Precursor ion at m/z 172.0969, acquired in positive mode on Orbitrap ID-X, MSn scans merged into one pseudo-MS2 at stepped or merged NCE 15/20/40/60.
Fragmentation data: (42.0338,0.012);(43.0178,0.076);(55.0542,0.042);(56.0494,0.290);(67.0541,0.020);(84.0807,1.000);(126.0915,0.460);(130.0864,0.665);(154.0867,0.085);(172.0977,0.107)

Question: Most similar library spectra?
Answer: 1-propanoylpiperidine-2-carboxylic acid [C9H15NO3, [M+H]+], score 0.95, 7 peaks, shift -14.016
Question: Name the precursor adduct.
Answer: [M+H]+
Question: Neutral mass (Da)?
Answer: 171.0895
Question: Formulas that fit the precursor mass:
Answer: C8H13NO3 (+0.5 ppm)
Question: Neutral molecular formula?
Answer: C8H13NO3
Question: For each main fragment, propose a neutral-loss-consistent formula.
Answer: 154.0867 C8H12NO2+; 130.0864 C6H12NO2+; 126.0915 C7H12NO+; 84.0807 C5H10N+; 56.0494 C3H6N+
Question: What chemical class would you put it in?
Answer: Carboxylic acids and derivatives
Question: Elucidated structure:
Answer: C1CCC(C(=O)O)N(C(C)=O)C1
